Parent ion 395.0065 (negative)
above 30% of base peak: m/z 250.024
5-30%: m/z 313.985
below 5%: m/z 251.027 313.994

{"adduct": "[M-H]-", "formula": "C16H17BrN2O3S", "fragments": "313.985 C12H13BrNO2S-, 250.024 C12H13BrN-", "smiles": "O=S(=O)(Cc1ccon1)N1c2ccc(Br)cc2C2CCCCC21", "instrument": "Bruker timsTOF Pro 2", "collision_energy": "20 eV", "ccs": "179.8"}
